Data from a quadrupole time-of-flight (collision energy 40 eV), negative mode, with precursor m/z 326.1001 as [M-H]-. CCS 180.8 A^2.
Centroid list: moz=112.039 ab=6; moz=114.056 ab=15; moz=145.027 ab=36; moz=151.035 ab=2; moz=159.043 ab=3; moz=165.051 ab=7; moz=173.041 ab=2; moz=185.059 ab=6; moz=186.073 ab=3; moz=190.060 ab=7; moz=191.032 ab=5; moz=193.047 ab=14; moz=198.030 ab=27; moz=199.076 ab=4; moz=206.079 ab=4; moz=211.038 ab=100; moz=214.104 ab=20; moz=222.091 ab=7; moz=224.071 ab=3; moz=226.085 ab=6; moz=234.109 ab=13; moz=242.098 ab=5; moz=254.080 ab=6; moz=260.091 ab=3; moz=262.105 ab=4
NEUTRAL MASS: 327.1082
FORMULA: C16H16F3NO3
GROUPS: carboxylic acid; amide; benzene ring; pyrrolidine; trifluoromethyl
SMILES: O=C(O)C1CCCN1C(=O)C1CC1c1ccc(C(F)(F)F)cc1
NAME: (2R)-1-{2-[4-(trifluoromethyl)phenyl]cyclopropanecarbonyl}pyrrolidine-2-carboxylic acid
